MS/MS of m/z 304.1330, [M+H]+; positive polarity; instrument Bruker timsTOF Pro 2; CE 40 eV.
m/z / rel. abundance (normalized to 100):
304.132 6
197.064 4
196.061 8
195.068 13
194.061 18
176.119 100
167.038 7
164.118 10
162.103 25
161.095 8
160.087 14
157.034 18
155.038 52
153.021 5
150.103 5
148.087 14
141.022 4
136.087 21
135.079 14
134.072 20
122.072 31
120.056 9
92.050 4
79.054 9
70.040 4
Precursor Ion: C15H19ClN5+
Fragments: 176.119 C10H14N3+, 162.103 C9H12N3+, 155.038 C7H8ClN2+, 136.087 C7H10N3+, 122.072 C6H8N3+
Formula: C15H18ClN5
Rdbe: 9
Groups: pyridine, piperidine, aryl chloride
Smiles: Clc1ccc(N2CCCC(c3nncn3C3CC3)C2)nc1
Name: 5-chloro-2-[3-(4-cyclopropyl-4H-1,2,4-triazol-3-yl)piperidin-1-yl]pyridine
